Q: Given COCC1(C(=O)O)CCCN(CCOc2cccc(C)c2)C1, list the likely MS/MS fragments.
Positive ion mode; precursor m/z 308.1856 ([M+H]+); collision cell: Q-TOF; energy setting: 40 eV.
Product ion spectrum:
S 30-100%	178.123 230.154
M 5-30%	95.074 96.081 108.082 110.097 122.097 123.105 124.112 135.081 200.129 262.180
